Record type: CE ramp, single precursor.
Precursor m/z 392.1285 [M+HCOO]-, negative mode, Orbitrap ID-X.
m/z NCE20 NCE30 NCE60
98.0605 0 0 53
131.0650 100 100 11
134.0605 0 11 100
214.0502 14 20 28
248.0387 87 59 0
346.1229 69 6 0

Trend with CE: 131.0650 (C5H11N2S-) dominant early, 134.0605 (C8H8NO-) dominant late.
Fragments	346.1229 C17H20N3O3S-; 248.0387 C12H10NO3S-; 134.0605 C8H8NO-; 131.0650 C5H11N2S-; 98.0605 C5H8NO-
Formula	C17H21N3O3S
Smiles	CCN=C1SC(CC(=O)Nc2ccc(C(C)=O)cc2)C(=O)N1CC
